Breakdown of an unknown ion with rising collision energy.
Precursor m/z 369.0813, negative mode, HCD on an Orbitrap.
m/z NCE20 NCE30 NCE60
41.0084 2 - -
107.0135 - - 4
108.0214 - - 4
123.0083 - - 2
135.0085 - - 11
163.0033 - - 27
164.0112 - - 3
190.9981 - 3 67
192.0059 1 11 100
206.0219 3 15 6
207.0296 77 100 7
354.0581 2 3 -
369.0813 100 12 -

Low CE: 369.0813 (C16H17O10-) most intense. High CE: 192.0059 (C9H4O5-) most intense.
1. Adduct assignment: [M-H]-
2. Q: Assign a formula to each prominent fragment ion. 207.0296 C10H7O5-, 206.0219 C10H6O5-, 192.0059 C9H4O5-, 190.9981 C9H3O5-, 163.0033 C8H3O4-
3. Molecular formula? C16H18O10
4. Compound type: Coumarins and derivatives / Coumarin glycosides
5. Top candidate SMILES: COc1cc2ccc(=O)oc2c(OC2OC(CO)C(O)C(O)C2O)c1O
6. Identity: Fraxin
7. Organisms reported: Fraxinus ornus, Fraxinus longicuspis and 10 more
